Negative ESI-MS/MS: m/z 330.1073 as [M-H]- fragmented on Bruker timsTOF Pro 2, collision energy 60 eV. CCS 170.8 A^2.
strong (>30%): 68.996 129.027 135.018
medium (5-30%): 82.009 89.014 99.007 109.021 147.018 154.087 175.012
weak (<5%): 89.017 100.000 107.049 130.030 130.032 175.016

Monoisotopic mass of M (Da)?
331.1144
Annotated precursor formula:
C14H15F3N3O3-
Fragment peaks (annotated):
135.018 C4H2F3N2-; 129.027 C5H3F2N2-; 68.996 CF3-
Give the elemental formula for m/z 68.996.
CF3-
Q: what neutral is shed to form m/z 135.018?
C10H13NO3
Neutral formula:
C14H16F3N3O3
Sum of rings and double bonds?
7
Can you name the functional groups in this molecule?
carboxylic acid, amide, piperidine, pyrazole, trifluoromethyl
Any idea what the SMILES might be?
FC(F)(F)c1ccn(CC(=O)N2CCC3(CC2)CC3C(=O)O)n1
Compound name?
6-{2-[3-(trifluoromethyl)-1H-pyrazol-1-yl]acetyl}-6-azaspiro[2.5]octane-1-carboxylic acid
